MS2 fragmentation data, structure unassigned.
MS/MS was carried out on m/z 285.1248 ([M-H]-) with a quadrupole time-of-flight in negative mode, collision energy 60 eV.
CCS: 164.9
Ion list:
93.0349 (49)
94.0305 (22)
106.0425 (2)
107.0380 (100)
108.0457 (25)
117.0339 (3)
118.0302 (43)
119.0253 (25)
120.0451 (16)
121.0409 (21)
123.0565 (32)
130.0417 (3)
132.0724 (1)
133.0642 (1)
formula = C16H18N2O3
groups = phenol, alcohol, secondary amine, benzene ring, pyridine
smiles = OCC1(NCc2ncccc2O)CCOc2ccccc21
name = 2-({[4-(hydroxymethyl)-3,4-dihydro-2H-1-benzopyran-4-yl]amino}methyl)pyridin-3-ol
